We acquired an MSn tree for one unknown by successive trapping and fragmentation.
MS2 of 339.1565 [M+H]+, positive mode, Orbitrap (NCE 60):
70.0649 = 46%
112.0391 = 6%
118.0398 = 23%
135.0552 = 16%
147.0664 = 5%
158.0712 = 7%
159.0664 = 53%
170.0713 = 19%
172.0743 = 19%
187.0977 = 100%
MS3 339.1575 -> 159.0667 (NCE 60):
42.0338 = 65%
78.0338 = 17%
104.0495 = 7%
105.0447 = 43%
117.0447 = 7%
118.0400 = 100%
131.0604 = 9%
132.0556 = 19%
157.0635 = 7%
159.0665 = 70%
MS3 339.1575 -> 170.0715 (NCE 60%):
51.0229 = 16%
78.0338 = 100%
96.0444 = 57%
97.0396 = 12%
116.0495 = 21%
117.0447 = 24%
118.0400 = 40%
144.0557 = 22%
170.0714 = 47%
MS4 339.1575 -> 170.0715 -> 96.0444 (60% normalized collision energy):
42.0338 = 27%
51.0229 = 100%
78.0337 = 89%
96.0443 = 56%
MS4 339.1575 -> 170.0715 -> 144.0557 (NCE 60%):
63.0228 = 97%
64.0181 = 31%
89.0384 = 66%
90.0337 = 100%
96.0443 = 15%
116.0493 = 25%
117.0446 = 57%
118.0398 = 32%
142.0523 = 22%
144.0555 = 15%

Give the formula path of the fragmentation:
C17H19N6O2+ -(C9H12N2O2)-> C8H7N4+
C17H19N6O2+ -(C7H11N3O2)-> C10H8N3+ -(C2H2)-> C8H6N3+
- Formula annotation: C17H18N6O2
- Give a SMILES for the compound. CNC(=O)c1cc(OC2CCN(c3ncnc4[nH]ccc34)C2)ccn1
- Proposed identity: 4-((1-(7H-Pyrrolo[2,3-d]pyrimidin-4-yl)pyrrolidin-3-yl)oxy)-N-methylpicolinamide
